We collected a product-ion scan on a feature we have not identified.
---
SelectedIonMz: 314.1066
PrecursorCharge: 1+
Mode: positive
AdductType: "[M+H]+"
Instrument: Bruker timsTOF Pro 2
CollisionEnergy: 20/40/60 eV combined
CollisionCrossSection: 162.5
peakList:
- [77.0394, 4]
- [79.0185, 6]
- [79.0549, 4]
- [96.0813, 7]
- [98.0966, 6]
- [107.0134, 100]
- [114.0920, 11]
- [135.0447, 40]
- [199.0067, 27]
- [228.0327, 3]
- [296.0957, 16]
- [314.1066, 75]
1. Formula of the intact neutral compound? C14H19NO5S
2. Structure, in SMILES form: O1CCOc2cccc(S(=O)(=O)N3CC(C)C(CO)C3)c21
